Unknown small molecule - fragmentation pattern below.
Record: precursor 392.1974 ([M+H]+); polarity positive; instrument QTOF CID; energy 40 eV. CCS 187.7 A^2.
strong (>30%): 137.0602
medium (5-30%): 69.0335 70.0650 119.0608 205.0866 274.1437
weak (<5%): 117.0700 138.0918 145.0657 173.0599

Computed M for [M+H]+: 392.1974 - 1.0073 = 391.1901
Mass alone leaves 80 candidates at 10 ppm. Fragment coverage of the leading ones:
C16H25N9OS -0.4 ppm, 100%
C23H25N3O3 +1.4 ppm, 100%
C20H26FN3O4 -1.6 ppm, 100%
Tied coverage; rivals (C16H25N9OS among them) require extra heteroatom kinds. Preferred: C23H25N3O3, +1.4 ppm, RDBE 13.
Peak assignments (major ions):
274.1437 C16H20NO3+, loss of C7H6N2
205.0866 C12H13O3+, loss of C11H13N3
173.0599 C11H9O2+, loss of C12H17N3O
137.0602 C8H9O2+, loss of C15H17N3O
119.0608 C7H7N2+, loss of C16H19NO3
70.0650 C4H8N+, loss of C19H18N2O3; pyrrolinium (proline/pyrrolidine immonium)
69.0335 C4H5O+, loss of C19H21N3O2
Structure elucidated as COc1cc(CN2CCCC2c2nc3ccccc3[nH]2)ccc1OC(=O)C1CC1; its formula is C23H25N3O3.
